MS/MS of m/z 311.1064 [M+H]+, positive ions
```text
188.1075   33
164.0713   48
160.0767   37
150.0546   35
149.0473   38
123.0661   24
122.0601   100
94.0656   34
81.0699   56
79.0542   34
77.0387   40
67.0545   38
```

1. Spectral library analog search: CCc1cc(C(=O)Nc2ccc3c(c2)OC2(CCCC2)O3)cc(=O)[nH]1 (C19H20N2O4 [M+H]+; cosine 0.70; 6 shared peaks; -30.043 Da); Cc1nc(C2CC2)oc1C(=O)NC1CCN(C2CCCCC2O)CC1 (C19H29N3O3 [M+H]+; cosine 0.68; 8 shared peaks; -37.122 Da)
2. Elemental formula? C14H18N2O4S
3. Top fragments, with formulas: 164.0713 C9H10NO2+; 122.0601 C7H8NO+; 81.0699 C6H9+
4. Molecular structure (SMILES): C1CC=CC1CC(=O)Nc1cc(S(N)(=O)=O)ccc1OC
5. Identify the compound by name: 2-(cyclopent-2-en-1-yl)-N-(2-methoxy-5-sulfamoylphenyl)acetamide
6. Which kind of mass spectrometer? Bruker timsTOF Pro 2
7. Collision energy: 40 eV
8. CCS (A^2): 174.9
